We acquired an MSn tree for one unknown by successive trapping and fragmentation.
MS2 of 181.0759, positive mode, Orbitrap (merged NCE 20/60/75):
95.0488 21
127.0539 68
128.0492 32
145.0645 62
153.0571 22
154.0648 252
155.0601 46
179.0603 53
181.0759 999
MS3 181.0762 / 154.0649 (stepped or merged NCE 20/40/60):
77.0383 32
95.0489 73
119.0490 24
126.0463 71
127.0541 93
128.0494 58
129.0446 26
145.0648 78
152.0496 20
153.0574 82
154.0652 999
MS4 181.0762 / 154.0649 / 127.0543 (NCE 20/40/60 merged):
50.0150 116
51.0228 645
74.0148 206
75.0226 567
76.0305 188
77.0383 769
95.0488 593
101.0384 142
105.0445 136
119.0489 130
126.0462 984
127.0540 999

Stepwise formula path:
C12H9N2+, minus CHN gives C11H8N+, minus CHN gives C10H7+
The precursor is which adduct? [M+H]+. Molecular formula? C12H8N2. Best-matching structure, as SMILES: c1cnc2c(c1)ccc1cccnc12. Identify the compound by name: 1,10-phenanthroline.
